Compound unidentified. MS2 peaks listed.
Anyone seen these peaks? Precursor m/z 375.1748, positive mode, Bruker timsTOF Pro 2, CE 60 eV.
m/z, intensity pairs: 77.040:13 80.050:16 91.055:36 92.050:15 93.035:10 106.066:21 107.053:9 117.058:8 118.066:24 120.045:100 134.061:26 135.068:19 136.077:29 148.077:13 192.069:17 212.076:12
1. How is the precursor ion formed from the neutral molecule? [M+H]+
2. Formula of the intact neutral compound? C18H20F2N6O
3. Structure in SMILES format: CCOc1ccccc1N1CCN(c2ccc3nnc(C(F)F)n3n2)CC1
